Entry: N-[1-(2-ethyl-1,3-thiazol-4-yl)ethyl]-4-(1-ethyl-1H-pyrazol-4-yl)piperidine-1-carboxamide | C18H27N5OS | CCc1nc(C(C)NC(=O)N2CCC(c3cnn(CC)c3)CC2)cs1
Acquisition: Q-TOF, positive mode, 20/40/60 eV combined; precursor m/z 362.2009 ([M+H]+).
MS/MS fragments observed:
strong (>30%): 180.150 140.053
medium (5-30%): 362.202 206.129 183.059 125.030 85.011
weak (<5%): 109.077
